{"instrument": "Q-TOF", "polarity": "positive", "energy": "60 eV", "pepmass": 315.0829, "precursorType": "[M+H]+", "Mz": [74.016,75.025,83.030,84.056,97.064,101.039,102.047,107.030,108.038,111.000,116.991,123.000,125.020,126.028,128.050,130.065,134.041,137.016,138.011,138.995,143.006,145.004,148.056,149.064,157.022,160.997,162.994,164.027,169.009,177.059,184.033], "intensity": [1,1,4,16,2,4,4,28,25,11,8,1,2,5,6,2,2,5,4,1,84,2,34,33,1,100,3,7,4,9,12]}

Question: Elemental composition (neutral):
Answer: C13H13ClF2N4O
Question: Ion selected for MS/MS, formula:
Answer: C13H14ClF2N4O+
Question: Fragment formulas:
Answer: 160.997 C7H4ClF2+; 126.028 C7H4F2+; 107.030 C4H5F2O+; 84.056 C3H6N3+
Question: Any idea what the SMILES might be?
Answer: Cc1nncn1CCNC(=O)C(F)(F)c1cccc(Cl)c1
